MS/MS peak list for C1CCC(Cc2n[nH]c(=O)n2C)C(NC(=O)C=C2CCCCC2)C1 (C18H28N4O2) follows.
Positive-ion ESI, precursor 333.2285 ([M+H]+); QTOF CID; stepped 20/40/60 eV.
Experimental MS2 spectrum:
s [30-100%]: m/z 333.2289 123.0811
m [5-30%]: m/z 211.1560 194.1297 95.0859
w [0-5%]: m/z 93.0702 81.0702 81.0336 79.0543
